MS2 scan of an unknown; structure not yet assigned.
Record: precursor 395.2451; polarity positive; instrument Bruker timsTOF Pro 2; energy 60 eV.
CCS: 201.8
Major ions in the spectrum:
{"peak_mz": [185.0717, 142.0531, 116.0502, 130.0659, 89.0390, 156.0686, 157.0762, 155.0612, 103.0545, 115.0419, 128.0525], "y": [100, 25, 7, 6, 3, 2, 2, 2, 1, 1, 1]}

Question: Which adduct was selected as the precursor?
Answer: [M+H]+
Question: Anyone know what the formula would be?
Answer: C23H30N4O2
Question: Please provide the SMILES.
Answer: Cc1cc(C(=O)N2CCC(NC(=O)CC3CCCC3)CC2)nn1-c1ccccc1
